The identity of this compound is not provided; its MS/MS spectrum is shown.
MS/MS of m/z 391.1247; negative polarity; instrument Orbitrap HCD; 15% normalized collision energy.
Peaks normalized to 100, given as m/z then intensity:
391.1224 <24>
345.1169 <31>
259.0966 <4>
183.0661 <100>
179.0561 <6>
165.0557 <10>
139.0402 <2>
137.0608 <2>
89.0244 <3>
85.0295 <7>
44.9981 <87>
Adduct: [M+HCOO]-
Formula: C15H22O9
Smiles: OCC1=CC(O)C2C=COC(OC3OC(CO)C(O)C(O)C3O)C12
Name: Aucubin
